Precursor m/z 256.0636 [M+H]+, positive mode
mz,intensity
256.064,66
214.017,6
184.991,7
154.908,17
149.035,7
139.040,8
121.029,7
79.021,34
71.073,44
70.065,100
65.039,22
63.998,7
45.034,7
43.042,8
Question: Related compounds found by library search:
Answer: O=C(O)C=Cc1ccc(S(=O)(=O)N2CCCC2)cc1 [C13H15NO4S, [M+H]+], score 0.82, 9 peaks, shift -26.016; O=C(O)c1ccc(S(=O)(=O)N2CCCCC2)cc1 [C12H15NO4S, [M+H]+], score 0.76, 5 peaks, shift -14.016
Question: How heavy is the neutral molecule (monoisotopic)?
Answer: 255.0565
Question: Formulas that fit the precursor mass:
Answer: C11H13NO4S (-0.8 ppm), C12H6FN5O (+2.7 ppm), C8H11F2NO6 (+3.5 ppm), C11H11ClFN3O (-4.5 ppm), C12H14FNS2 (+4.5 ppm); 10 CHNOPSFCl formulas within 5 ppm
Question: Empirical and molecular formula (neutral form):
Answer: C11H13NO4S
Question: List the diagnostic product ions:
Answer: 70.065 = pyrrolinium (proline/pyrrolidine immonium)
Question: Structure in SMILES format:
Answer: O=C(O)c1cccc(S(=O)(=O)N2CCCC2)c1
Question: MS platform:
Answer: Orbitrap ID-X
Question: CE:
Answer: stepped or merged NCE 20/30/60
